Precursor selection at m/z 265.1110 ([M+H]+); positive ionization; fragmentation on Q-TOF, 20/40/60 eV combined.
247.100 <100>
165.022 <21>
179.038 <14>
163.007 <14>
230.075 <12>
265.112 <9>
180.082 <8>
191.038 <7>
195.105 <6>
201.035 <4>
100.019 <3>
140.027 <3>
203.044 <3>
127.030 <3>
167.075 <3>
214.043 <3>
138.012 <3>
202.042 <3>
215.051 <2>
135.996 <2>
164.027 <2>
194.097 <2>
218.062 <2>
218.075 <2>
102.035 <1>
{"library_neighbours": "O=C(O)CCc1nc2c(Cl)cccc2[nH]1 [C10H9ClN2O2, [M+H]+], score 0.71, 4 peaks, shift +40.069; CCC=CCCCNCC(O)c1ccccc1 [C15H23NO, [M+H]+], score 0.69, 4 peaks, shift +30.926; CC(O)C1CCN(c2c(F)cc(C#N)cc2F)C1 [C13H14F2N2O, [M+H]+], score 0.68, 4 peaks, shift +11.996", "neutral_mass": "264.1029", "candidate_formulas": "C14H17ClN2O (+3.0 ppm), C9H17FN4O2S (-7.2 ppm), C9H17ClF4N2 (+7.9 ppm); 22 CHNOPSFCl formulas within 10 ppm", "formula": "C14H17ClN2O", "fragments": "247.100 C14H16ClN2+, 179.038 C9H8ClN2+, 165.022 C8H6ClN2+", "neutral_losses": "H2O (water) to 247.100", "smiles": "c1cc(Cl)c(N2CCC(C(C)O)CC2)c(C#N)c1", "name": "3-chloro-2-[4-(1-hydroxyethyl)piperidin-1-yl]benzonitrile"}
